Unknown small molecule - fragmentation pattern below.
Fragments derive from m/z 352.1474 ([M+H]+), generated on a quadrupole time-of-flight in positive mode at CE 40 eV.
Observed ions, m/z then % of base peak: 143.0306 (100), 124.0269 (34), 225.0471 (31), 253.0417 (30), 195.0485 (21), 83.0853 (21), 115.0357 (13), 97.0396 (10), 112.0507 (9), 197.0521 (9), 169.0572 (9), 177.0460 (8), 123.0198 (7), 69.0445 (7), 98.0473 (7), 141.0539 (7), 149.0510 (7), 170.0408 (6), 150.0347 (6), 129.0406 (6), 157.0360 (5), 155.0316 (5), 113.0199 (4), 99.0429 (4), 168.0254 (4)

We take [M+H]+, so the intact neutral weighs 352.1474 - 1.0073 = 351.1401 Da.
Accurate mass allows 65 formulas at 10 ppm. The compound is C17H19F2N3O3 (+1.9 ppm, 9 rings plus double bonds).
Peak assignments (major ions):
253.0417 C11H7F2N2O3+, loss of C6H13N
225.0471 C10H7F2N2O2+, loss of C7H13NO
143.0306 C7H5F2O+, loss of C10H15N3O2
124.0269 C5H4N2O2+, loss of C12H16F2NO
83.0853 C6H11+, loss of C11H9F2N3O3
Give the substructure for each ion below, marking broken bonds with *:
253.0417 *C(=O)Cc1noc(COc2cc(F)cc(F)c2)n1
225.0471 *Cc1noc(COc2cc(F)cc(F)c2)n1
143.0306 *COc1cc(F)cc(F)c1
124.0269 *Cc1nc(CC(*)=O)no1
Solution: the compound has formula C17H19F2N3O3 and SMILES O=C(Cc1noc(COc2cc(F)cc(F)c2)n1)NC1CCCCC1.
